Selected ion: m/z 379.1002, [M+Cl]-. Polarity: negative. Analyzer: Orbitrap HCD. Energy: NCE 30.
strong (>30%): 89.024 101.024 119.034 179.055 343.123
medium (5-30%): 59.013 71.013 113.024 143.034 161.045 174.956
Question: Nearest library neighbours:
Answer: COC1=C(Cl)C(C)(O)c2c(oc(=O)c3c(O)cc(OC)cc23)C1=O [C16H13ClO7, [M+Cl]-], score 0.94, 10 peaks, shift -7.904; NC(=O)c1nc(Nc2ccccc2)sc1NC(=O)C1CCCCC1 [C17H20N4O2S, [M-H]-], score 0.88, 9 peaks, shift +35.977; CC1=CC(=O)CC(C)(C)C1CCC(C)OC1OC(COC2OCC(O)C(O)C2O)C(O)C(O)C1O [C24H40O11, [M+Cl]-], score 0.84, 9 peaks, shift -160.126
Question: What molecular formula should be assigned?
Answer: C12H24O11
Question: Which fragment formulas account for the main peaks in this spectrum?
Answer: 343.123 C12H23O11-; 179.055 C6H11O6-; 89.024 C3H5O3-
Question: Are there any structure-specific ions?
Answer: 113.024 = hexuronic-acid or hexose ring fragment, 59.013 = acetate or sugar cross-ring ion
Question: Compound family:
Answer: Fatty Acyls / Fatty acyl glycosides
Question: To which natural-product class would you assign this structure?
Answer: Carbohydrates / Saccharides
Question: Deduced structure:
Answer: OCC(O)C(O)C(OC1OC(CO)C(O)C(O)C1O)C(O)CO
Question: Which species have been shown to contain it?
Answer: Helianthus annuus
